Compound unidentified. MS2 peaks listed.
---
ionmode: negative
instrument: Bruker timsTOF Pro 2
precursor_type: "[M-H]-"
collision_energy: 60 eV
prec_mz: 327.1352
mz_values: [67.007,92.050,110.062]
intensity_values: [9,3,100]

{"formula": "C18H20N2O4", "name": "(5S)-5-phenyl-1-[5-(propan-2-yl)-1,2-oxazole-3-carbonyl]pyrrolidine-2-carboxylic acid", "smiles": "C1CC(C(=O)O)N(C(=O)c2cc(C(C)C)on2)C1c1ccccc1"}
